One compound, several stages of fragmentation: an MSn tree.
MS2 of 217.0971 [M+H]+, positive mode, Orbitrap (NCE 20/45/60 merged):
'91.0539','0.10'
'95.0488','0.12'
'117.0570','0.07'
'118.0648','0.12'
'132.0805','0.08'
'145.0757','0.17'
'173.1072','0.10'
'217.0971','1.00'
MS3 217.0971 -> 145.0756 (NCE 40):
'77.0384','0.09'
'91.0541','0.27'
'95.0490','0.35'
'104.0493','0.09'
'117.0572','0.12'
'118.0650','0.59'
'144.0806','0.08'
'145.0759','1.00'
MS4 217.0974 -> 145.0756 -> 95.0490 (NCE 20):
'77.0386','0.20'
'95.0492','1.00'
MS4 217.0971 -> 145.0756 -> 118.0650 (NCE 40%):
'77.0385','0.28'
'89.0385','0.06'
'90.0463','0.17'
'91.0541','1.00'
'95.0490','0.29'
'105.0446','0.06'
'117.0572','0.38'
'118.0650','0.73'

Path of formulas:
C12H13N2O2+ -(C3H4O2)-> C9H9N2+ -(CHN)-> C8H8N+
Give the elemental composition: C12H12N2O2
What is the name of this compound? 5-ethyl-1-phenyl-1H-pyrazole-4-carboxylic acid
Assigned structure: c1(-n2ncc(C(=O)O)c2CC)ccccc1
